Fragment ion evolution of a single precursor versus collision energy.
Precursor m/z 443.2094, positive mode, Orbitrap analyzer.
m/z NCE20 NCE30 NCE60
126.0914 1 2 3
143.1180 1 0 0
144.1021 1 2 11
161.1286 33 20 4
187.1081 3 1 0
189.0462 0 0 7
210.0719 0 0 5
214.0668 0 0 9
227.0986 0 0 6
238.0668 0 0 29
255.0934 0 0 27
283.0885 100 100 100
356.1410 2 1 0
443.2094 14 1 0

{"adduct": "[M+H]+", "formula": "C23H27FN4O4", "smiles": "Cc1[nH]c(C=C2C(=O)Nc3ccc(F)cc32)c(C)c1C(=O)NCC(O)CN1CCOCC1"}
